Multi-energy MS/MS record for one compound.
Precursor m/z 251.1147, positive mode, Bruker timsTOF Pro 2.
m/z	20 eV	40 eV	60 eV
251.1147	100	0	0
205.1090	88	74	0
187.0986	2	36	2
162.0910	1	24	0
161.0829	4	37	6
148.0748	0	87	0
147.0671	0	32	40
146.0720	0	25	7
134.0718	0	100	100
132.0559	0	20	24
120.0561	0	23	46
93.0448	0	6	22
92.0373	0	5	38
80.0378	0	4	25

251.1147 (C11H15N4O3+) dominates at low energy and 134.0718 (C7H8N3+) at high energy.
Q: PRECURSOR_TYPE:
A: [M+H]+
Q: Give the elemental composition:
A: C11H14N4O3
Q: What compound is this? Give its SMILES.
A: Cc1cc2c(NCC(C)(O)C(=O)O)nccn2n1
